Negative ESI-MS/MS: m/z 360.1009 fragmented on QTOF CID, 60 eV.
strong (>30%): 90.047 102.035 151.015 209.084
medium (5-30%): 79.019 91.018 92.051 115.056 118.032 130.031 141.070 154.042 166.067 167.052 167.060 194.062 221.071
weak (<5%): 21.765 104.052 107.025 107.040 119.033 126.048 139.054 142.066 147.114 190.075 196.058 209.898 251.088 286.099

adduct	[M-H]-
precursor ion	C20H14N3O4-
formula	C20H15N3O4
rdbe	15
groups	amide, benzene ring, furan
smiles	n1c(-c2ccco2)oc(=O)n1Cc1cccc(C(=O)Nc2ccccc2)c1
